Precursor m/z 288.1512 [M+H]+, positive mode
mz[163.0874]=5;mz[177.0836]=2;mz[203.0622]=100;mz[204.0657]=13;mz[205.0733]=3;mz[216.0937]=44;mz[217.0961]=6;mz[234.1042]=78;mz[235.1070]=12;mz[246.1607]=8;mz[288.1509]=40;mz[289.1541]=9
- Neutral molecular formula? C16H18FN3O
- Which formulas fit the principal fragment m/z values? 234.1042 C12H13FN3O+, 216.0937 C12H11FN3+, 203.0622 C11H8FN2O+
- Calc. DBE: 9
- Structure, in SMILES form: Cc1nc2cc(F)cc(C(=O)N(C)CC3CC3)c2nc1C
- Which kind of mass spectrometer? Bruker timsTOF Pro 2
- Collision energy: 20 eV
- Collision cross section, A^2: 165.3
